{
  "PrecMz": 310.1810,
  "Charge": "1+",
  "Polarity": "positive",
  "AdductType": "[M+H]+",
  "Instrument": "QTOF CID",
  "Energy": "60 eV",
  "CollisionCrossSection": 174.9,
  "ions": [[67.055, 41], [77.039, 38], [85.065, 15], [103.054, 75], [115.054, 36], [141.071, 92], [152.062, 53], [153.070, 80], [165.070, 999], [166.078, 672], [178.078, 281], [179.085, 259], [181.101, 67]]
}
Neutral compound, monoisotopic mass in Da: 309.1729
Write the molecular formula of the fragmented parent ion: C20H24NO2+
Which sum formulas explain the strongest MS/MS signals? 179.085 C14H11+, 178.078 C14H10+, 166.078 C13H10+, 165.070 C13H9+, 153.070 C12H9+
Looking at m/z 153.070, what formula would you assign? C12H9+
Which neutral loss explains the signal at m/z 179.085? C6H13NO2
Substructure-indicative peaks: 77.039 = phenyl
What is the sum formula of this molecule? C20H23NO2
Total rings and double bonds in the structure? 10
Substructures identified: amide; benzene ring
Resolved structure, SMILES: O=C(NCCc1cccc(-c2ccccc2)c1)C1CCOCC1
